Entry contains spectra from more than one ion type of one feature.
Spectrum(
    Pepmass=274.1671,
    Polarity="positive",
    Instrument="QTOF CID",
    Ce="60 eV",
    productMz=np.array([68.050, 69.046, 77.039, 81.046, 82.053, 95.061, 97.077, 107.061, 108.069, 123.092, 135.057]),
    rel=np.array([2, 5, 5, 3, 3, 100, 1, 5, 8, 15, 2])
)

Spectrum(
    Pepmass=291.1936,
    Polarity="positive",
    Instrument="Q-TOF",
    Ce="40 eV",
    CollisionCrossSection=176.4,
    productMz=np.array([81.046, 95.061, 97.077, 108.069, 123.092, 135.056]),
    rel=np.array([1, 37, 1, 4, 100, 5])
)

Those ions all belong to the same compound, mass 290.1864 from 274.1671 as [M+H-NH3]+, 290.1863 from 291.1936 as [M+H]+.
Question: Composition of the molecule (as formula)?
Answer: C14H22N6O
Question: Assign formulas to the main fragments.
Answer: from the [M+H-NH3]+ precursor, 123.092 C7H11N2+, 108.069 C6H8N2+, 107.061 C6H7N2+, 95.061 C5H7N2+, 69.046 C3H5N2+
Question: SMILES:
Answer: CCn1ccnc1C(C)NC(=O)c1cc(C(C)(C)N)n[nH]1
Question: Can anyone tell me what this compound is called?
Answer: 3-(2-aminopropan-2-yl)-N-[1-(1-ethyl-1H-imidazol-2-yl)ethyl]-1H-pyrazole-5-carboxamide
